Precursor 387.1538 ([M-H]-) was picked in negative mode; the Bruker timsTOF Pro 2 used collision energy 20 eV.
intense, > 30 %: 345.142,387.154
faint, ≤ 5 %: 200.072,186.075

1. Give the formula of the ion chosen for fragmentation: C21H21F2N2O3-
2. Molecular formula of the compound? C21H22F2N2O3
3. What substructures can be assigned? amide, benzene ring
4. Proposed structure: CC(=O)N1Cc2ccccc2CC1C(=O)Nc1ccc(C)c(OCC(F)F)c1
